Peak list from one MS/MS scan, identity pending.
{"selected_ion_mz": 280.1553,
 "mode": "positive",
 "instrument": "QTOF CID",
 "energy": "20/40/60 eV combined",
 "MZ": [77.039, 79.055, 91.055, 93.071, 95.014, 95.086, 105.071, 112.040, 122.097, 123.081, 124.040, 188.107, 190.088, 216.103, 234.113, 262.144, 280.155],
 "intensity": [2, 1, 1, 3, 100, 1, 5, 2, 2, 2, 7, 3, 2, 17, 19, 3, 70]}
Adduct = [M+H]+
Neutral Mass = 279.1471
Precursor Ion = C15H22NO4+
Fragments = 262.144 C15H20NO3+; 234.113 C13H16NO3+; 216.103 C13H14NO2+; 188.107 C12H14NO+; 124.040 C6H6NO2+; 105.071 C8H9+; 95.014 C5H3O2+
Neutral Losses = H2O (water) to 262.144, C2H6O (ethanol) to 234.113
Formula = C15H21NO4
Rdbe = 6
Groups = amide, alcohol, piperidine, furan
Smiles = CCOC1CC(O)C12CCN(C(=O)c1ccco1)CC2
